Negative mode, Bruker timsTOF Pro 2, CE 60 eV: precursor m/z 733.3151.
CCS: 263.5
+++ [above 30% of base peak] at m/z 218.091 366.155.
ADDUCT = [2M-H]-
NEUTRAL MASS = 367.1620
FORMULA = C17H20F3N5O
PRECURSOR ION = C34H39F6N10O2-
